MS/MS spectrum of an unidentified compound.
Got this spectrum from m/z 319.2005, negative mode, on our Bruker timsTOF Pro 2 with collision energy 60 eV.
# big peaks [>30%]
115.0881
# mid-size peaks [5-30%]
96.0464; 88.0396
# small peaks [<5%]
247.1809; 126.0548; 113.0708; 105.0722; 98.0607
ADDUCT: [M-H]-
FORMULA: C18H28N2O3
SMILES: O=C(NC(C)c1cc(C)ccc1C)C(NC(=O)COC)C(C)C
